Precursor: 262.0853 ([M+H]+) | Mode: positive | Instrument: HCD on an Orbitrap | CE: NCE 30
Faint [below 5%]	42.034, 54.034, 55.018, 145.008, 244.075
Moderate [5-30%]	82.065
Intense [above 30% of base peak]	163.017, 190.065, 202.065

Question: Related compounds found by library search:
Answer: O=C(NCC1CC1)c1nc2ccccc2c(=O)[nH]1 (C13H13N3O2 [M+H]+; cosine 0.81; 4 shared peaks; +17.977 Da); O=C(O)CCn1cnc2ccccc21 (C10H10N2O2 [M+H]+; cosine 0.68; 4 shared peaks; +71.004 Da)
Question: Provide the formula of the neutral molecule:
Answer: C9H15N3O4S
Question: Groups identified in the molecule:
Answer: carboxylic acid; sulfonamide; imidazole
Question: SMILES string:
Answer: CCN(CCC(=O)O)S(=O)(=O)c1cn(C)cn1
